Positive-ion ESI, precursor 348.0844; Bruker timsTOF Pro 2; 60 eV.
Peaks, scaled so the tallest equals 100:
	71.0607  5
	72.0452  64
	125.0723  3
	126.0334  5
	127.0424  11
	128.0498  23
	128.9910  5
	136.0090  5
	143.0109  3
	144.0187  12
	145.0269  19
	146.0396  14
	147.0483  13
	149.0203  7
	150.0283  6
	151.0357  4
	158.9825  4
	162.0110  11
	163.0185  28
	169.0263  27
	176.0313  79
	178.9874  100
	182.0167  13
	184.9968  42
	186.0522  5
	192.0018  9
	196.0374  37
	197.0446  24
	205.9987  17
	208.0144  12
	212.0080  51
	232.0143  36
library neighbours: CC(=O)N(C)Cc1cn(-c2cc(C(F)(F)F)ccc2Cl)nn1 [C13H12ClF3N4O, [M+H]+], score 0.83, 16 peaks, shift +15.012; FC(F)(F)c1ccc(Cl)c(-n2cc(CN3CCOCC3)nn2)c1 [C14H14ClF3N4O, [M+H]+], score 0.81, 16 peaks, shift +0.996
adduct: [M+H]+
formula: C13H13ClF3N5O
fragments: 197.0446 C10H5N4O+, 178.9874 C7H3ClF3+, 143.0109 C7H2F3+, 72.0452 C3H6NO+, 71.0607 C3H7N2+
smiles: CN(C)C(=O)NCc1cn(-c2cc(C(F)(F)F)ccc2Cl)nn1
